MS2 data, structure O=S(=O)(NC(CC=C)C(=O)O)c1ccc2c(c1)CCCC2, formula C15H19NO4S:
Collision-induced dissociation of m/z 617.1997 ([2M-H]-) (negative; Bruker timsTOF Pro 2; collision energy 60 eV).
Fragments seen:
131.0871:7[C10H11-] 195.0483:100[C10H11O2S-] 210.0589:23[C10H12NO2S-] 308.0960:21[C15H18NO4S-]
